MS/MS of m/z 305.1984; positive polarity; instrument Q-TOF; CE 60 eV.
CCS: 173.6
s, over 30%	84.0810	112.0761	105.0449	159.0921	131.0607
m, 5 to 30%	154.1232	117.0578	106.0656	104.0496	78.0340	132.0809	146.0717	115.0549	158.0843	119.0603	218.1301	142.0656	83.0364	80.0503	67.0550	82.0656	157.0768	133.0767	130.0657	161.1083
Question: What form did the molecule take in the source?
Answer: [M+H]+
Question: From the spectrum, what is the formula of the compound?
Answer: C16H24N4O2
Question: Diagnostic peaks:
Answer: 84.0810 = tetrahydropyridinium (piperidine type)
Question: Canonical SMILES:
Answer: CCCC(=O)NC1CCCN(c2cccc(C(=O)NC)n2)C1
